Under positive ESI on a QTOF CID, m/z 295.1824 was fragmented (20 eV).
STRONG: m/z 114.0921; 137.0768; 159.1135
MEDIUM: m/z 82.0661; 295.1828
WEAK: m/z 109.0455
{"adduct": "[M+H]+", "neutral_mass": "294.1744", "formula": "C16H23FN2O2", "fragments": "159.1135 C7H15N2O2+; 137.0768 C9H10F+; 114.0921 C6H12NO+; 109.0455 C7H6F+; 82.0661 C5H8N+", "smiles": "COC1CC(C(=O)NC(C)(C)c2ccc(F)cc2)N(C)C1"}
